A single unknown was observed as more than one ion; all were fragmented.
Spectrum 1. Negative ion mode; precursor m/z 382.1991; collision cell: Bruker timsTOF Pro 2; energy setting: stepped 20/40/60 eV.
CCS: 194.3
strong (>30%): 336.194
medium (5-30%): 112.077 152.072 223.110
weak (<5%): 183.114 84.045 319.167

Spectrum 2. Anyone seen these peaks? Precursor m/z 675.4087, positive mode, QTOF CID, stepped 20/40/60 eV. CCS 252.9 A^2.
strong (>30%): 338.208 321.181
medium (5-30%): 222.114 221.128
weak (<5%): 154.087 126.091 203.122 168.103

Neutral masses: 337.2009 from 382.1991 as [M+HCOO]-, 337.2007 from 675.4087 as [2M+H]+.
{"formula": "C17H27N3O4", "fragments": "from the [M+HCOO]- precursor, 336.194 C17H26N3O4-; 223.110 C11H15N2O3-; 183.114 C9H15N2O2-; 152.072 C8H10NO2-; 112.077 C6H10NO-", "smiles": "NC(=O)C1CCCC(C(=O)NCC2(O)CN(C(=O)C3CCC3)C2)C1"}
